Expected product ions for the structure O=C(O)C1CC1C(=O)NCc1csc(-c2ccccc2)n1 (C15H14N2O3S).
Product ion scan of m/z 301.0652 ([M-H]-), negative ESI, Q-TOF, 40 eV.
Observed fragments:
mz:
84.0459, 101.0060, 108.0456, 110.0246, 120.0450, 135.0270, 147.0147, 148.0223, 154.0339, 160.0226, 174.0253, 187.0333, 188.0418, 257.0755
norm. int.:
100, 3, 3, 31, 2, 10, 9, 3, 32, 58, 4, 18, 86, 18
annotation:
C4H6NO-, -, C6H6NO-, C5H4NO2-, -, -, -, -, -, C9H6NS-, -, C10H7N2S-, C10H8N2S-, C14H13N2OS-
Collision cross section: 176.8
